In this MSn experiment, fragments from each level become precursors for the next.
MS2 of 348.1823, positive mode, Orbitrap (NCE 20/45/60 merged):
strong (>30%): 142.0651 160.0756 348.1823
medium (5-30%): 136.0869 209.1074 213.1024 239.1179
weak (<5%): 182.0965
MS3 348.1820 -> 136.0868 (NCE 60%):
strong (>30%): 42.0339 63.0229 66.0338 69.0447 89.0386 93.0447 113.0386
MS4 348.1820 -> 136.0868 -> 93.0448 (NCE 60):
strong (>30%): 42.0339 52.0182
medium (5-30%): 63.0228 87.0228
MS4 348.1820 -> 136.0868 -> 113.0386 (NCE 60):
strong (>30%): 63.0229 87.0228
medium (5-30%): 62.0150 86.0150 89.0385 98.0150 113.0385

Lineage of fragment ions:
C20H22N5O+ -(C13H12N2O)-> C7H10N3+ -(C2H5N)-> C5H5N2+
1. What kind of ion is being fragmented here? [M+H]+
2. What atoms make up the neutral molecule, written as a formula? C20H21N5O
3. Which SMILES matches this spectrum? Cc1ccc2nc(C(=O)N3CCN(c4ccnc(C)n4)CC3)ccc2c1
